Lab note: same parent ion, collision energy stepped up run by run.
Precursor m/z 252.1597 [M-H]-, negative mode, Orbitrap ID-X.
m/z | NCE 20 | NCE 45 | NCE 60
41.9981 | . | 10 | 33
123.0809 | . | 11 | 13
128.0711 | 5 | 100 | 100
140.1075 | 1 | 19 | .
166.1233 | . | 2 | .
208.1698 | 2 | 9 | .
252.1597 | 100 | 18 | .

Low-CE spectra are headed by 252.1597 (C14H22NO3-); high-CE spectra are headed by 128.0711 (C6H10NO2-).
{"fragments": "140.1075 C8H14NO-; 128.0711 C6H10NO2-; 123.0809 C8H11O-; 41.9981 CNO-", "formula": "C14H23NO3", "smiles": "CC1(C)C(C(=O)N2CCC(C(=O)O)CC2)C1(C)C"}
